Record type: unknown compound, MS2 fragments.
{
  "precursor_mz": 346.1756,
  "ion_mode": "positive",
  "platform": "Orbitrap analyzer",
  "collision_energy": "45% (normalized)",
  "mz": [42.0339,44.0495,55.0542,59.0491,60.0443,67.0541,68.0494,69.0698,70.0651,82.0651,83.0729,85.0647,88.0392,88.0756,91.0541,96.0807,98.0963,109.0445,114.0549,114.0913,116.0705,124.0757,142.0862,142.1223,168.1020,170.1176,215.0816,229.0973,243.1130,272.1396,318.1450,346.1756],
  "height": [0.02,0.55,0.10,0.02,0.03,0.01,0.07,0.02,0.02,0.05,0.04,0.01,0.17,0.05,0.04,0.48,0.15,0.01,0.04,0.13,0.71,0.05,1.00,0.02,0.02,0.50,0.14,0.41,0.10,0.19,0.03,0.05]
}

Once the [M+H]+ adduct is accounted for, M = 346.1756 - 1.0073 = 345.1683 Da.
Within 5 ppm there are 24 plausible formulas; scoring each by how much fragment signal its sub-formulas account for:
C13H24ClN7O2 +0.9 ppm, 88%
C12H24N7O3P +1.4 ppm, 96%
C18H23N3O4 -1.5 ppm, 100%
C9H25FN7O4P -1.9 ppm, 98%
C11H20FN9O3 +2.9 ppm, 99%
Tied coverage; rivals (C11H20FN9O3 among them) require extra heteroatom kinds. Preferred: C18H23N3O4, -1.5 ppm, RDBE 9.
Annotated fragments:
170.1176 C9H16NO2+, loss of C9H8N2O2
142.0862 C7H12NO2+, loss of C11H12N2O2
116.0705 C5H10NO2+, loss of C13H14N2O2
96.0807 C6H10N+, loss of C12H14N2O4
44.0495 C2H6N+, loss of C16H18N2O4
Pieces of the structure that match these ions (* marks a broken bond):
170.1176 *C1CCN(CC(=O)OCC)CC1
96.0807 *CN1CCC(*)CC1
Hence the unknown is CCOC(=O)CN1CCC(N2CC(=O)N(c3ccccc3)C2=O)CC1, corresponding to C18H23N3O4.
